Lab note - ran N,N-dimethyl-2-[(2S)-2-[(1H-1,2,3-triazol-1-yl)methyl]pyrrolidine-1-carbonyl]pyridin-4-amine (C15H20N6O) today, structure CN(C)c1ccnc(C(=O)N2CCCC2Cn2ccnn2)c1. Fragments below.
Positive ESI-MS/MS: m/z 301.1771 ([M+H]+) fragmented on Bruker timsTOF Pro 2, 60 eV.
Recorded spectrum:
79.042 36
80.049 17
81.057 15
92.050 15
93.058 20
94.065 24
95.062 16
104.049 8
105.045 13
106.053 62
121.076 100
216.114 8
Ion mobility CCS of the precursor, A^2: 167.2
